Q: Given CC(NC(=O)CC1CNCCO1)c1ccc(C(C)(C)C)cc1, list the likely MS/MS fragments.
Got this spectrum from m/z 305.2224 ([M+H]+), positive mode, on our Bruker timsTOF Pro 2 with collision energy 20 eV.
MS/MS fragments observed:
**>30%** 161.133
**5-30%** 84.045 145.098 305.223
**<5%** 244.171
